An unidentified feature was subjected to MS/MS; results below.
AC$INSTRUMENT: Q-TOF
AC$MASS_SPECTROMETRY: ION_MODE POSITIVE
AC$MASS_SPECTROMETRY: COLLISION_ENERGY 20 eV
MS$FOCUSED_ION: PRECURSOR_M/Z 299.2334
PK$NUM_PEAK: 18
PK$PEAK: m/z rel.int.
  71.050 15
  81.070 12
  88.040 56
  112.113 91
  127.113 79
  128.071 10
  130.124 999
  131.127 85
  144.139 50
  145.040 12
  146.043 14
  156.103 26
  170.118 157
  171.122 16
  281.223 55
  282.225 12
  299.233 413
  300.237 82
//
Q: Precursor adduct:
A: [M+H]+
Q: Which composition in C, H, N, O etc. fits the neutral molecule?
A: C16H30N2O3
Q: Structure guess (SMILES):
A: CC(CCC1CCCO1)NC(=O)N(C)CC1CCCC1O
